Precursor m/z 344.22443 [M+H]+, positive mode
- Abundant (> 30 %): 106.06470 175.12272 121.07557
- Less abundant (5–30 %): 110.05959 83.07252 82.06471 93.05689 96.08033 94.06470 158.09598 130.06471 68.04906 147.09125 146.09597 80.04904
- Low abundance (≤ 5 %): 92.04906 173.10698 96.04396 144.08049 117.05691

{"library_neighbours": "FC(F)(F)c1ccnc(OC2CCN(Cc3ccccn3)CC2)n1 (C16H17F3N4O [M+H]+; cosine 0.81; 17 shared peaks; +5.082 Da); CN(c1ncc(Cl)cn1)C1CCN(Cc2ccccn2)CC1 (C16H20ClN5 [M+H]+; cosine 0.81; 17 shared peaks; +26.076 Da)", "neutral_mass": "343.2172", "formula": "C19H26FN5", "smiles": "c1cccnc1CN1CCCC(N(C)c2ncnc(C(C)C)c2F)C1", "instrument": "Orbitrap ID-X", "collision_energy": "NCE 60"}
